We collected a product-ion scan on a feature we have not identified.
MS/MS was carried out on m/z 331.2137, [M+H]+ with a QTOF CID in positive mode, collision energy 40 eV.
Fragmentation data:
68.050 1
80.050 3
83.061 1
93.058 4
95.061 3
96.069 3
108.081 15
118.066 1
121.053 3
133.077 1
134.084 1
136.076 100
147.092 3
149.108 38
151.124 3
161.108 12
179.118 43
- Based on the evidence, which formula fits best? C18H26N4O2
- What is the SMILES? CC(C)c1[nH]ccc1C(=O)NC(c1nccn1C)C1CCOCC1
